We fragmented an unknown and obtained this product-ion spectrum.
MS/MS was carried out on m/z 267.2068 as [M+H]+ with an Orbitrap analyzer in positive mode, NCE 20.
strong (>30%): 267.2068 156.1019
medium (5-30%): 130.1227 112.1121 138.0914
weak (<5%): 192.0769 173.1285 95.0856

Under [M+H]+, neutral M equals 267.2068 - 1.0073 = 266.1995 Da.
4 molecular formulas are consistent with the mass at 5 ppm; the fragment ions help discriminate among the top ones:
C15H26N2O2 +0.4 ppm, 97%
C8H26N8S -2.2 ppm, 13%
C10H27ClN6 +3.6 ppm, 0%
C12H27FN2O3 -3.9 ppm, 16%
Note: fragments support C15H26N2O2 best. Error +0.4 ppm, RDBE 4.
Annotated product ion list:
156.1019 C8H14NO2+, loss of C7H13N
138.0914 C8H12NO+, loss of C7H15NO
130.1227 C7H16NO+, loss of C8H11NO
112.1121 C7H14N+, loss of C8H13NO2
Answer: C15H26N2O2, CC1(C)CN(C(=O)NCC2=CCCCC2)CCC1O
